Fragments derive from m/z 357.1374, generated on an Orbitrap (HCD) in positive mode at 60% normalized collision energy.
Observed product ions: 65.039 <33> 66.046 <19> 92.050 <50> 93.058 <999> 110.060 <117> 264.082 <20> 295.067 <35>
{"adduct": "[M+H]+", "precursor_ion": "C18H21N4O2S+", "fragments": "93.058 C6H7N+; 92.050 C6H6N+", "formula": "C18H20N4O2S", "rdbe": "11", "groups": "thioether; pyridine; pyrimidine", "smiles": "CCCc1cnc2c(c1SCc1ccccn1)c(=O)n(C)c(=O)n2C"}
